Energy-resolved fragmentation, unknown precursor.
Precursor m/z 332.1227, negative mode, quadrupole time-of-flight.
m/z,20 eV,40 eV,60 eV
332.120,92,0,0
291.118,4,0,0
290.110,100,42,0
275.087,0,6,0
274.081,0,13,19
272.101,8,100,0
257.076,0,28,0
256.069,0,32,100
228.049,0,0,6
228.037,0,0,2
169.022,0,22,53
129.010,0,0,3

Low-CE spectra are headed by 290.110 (C15H14F2N3O-); high-CE spectra are headed by 256.069 (C14H8F2N3-).
{"adduct": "[M-H]-", "fragments": "290.110 C15H14F2N3O-; 274.081 C14H10F2N3O-; 272.101 C15H12F2N3-; 257.076 C14H10FN2O2-; 256.069 C14H8F2N3-; 169.022 C7H3F2N2O-", "formula": "C17H17F2N3O2", "smiles": "CC(=O)Nc1cc(F)c(F)cc1NC(=O)c1cccc(N(C)C)c1", "name": "3-(dimethylamino)-N-(2-acetamido-4,5-difluorophenyl)benzamide"}
